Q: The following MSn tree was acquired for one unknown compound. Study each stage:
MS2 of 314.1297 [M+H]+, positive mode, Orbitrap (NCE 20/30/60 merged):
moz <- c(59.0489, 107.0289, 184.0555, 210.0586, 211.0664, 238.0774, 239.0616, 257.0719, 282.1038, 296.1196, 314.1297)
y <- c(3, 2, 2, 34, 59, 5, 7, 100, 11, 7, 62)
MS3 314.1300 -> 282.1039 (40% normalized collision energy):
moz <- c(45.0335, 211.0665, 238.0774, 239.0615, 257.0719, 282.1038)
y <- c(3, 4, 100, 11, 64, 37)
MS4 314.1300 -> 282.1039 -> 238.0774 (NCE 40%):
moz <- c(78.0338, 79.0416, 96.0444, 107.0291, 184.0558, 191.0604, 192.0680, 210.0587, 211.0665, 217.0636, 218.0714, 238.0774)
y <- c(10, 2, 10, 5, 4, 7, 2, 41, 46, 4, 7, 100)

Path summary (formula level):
C17H17FN3O2+ -(CH4O)-> C16H13FN3O+ -(C2H4O)-> C14H9FN3+
Formula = C17H16FN3O2
Smiles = COCCNC(=O)c1nc2ccccn2c1-c1ccc(F)cc1
